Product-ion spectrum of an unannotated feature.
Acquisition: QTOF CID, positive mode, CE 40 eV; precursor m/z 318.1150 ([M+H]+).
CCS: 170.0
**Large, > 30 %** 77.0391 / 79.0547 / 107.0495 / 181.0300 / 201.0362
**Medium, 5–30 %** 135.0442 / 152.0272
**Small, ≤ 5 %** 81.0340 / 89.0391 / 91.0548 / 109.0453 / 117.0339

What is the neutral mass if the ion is [M+H]+? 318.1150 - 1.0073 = 317.1077 Da.
Against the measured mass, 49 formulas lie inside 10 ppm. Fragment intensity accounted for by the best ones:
C14H17F2NO5 +0.8 ppm, 100%
C10H16FN7O2S +2.2 ppm, 100%
C15H13F2N5O -3.4 ppm, 100%
C17H16FNO4 +4.4 ppm, 100%
C11H17FN5O3P +7.6 ppm, 100%
Fragment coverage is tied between C14H17F2NO5 and C15H13F2N5O; the assignment is C14H17F2NO5 (+0.8 ppm, RDBE 6).
Interpreting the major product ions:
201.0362 C9H7F2O3+, loss of C5H11NO2
181.0300 C9H6FO3+, loss of C5H12FNO2
107.0495 C7H7O+, loss of C7H11F2NO4
79.0547 C6H7+, loss of C8H11F2NO5
77.0391 C6H5+, loss of C8H13F2NO5; phenyl
Substructures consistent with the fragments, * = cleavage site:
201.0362 *Cc1ccc(CO)c2c1OC(F)(F)O2
ID: CN(Cc1ccc(CO)c2c1OC(F)(F)O2)C1COCC1O  FORMULA: C14H17F2NO5
